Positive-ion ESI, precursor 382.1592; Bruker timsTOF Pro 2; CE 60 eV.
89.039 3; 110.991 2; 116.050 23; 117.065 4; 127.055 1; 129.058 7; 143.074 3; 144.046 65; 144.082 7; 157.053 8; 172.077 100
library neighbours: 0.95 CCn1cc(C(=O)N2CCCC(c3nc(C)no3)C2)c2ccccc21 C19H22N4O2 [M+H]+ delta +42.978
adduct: [M+H]+
formula: C21H23N3O2S
fragments: 172.077 C11H10NO+, 144.046 C9H6NO+, 116.050 C8H6N+
smiles: CCn1cc(C(=O)N2CCC(NC(=O)c3ccsc3)CC2)c2ccccc21
name: N-[1-(1-ethyl-1H-indole-3-carbonyl)piperidin-4-yl]thiophene-3-carboxamide
